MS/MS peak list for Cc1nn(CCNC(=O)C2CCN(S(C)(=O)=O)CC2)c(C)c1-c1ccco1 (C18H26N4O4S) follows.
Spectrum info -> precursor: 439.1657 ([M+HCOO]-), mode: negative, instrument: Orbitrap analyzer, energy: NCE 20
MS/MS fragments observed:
44.9978;1.00
393.1600;0.81 (C18H25N4O4S-)
161.0719;0.08 (C9H9N2O-)
